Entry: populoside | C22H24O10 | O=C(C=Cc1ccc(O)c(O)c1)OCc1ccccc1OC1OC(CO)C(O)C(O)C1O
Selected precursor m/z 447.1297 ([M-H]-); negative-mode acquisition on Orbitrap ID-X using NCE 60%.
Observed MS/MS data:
121.030 9
123.045 8
133.030 15
134.038 15
135.045 100
161.025 21
179.035 24
